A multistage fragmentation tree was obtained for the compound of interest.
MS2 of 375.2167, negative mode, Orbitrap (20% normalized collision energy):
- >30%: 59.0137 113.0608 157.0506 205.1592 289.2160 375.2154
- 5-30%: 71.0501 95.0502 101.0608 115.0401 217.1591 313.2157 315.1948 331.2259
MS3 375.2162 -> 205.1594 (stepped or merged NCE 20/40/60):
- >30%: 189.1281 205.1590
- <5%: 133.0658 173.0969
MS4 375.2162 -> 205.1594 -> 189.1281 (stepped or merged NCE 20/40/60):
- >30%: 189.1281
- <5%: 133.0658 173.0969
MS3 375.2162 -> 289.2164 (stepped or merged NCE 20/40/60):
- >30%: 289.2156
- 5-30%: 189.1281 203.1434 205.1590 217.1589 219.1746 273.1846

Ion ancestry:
C22H31O5- -(C8H10O4)-> C14H21O- -(CH4)-> C13H17O-
C22H31O5- -(C3H2O3)-> C19H29O2-
- Name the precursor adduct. [M-H]-
- Molecular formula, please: C22H32O5
- Assign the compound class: Diterpenoids
- What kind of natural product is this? Terpenoids; Diterpenoids; Labdane diterpenoids
- Name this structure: 16-Acetoxy-6-oxo-7,13-labdadien-15-oic acid
- Structure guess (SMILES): CC(=O)OCC(=CC(=O)O)CCC1C(C)=CC(=O)C2C(C)(C)CCCC12C
